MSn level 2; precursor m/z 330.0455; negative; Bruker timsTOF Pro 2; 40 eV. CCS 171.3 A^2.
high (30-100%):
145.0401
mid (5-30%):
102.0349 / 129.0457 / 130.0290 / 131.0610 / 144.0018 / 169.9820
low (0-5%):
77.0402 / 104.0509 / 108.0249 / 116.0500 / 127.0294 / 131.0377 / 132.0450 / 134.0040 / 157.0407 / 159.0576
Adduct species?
[M-H]-
Mass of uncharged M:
331.0524
Which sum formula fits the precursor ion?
C16H10ClFN3O2-
Main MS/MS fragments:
145.0401 C8H5N2O-, 144.0018 C6H4ClFN-, 129.0457 C8H5N2-
Calculated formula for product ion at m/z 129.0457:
C8H5N2-
Loss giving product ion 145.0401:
C8H5ClFNO
Candidate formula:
C16H11ClFN3O2
Double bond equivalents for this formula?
12
Key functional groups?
amide; benzene ring; aryl fluoride; aryl chloride
Predicted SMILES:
O=C(Cn1ncc(=O)c2ccccc21)Nc1cc(F)ccc1Cl
